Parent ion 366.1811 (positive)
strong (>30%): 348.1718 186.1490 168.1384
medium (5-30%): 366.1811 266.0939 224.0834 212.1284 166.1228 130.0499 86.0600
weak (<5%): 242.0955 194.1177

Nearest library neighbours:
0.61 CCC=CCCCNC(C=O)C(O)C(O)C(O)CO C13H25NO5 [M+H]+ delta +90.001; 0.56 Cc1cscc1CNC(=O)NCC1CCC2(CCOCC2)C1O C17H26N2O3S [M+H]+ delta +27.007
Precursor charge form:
[M+H]+
Anyone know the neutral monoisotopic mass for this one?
365.1751
Formula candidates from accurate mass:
C13H27N5O5S (+1.5 ppm), C18H24FN3O4 (-3.5 ppm), C10H25F2N5O7 (+4.4 ppm); 28 CHNOPSFCl formulas within 5 ppm
Formula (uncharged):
C18H24FN3O4
The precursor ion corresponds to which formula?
C18H25FN3O4+
Give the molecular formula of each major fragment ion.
348.1718 C18H23FN3O3+; 186.1490 C10H20NO2+; 168.1384 C10H18NO+
Which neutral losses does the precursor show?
H2O (water) to 348.1718
Substructures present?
amide; alcohol; urea; benzene ring; morpholine; aryl fluoride
Assigned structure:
NC(=O)c1cc(NC(=O)N2CCOCC2C2CCCCC2O)ccc1F
Instrument:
Orbitrap ID-X
CE:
NCE 20%
